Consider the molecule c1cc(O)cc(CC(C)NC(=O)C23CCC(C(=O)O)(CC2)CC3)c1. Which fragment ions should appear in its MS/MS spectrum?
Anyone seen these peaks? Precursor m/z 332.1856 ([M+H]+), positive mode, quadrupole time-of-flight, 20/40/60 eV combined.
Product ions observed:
67.0549:27[C5H7+] 77.0390:120[C6H5+] 79.0547:265[C6H7+] 81.0702:90[C6H9+] 91.0549:112[C7H7+] 93.0707:27[C7H9+] 105.0710:36[C8H9+] 107.0499:536[C7H7O+] 107.0864:542[C8H11+] 109.1019:29[C8H13+] 111.0449:103[C6H7O2+] 125.0971:55[C8H13O+] 135.0813:191[C9H11O+] 153.0919:999[C9H13O2+] 181.0866:63[C10H13O3+] 198.1131:177[C10H16NO3+] 332.1861:609[C19H26NO4+]
CCS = 179.8
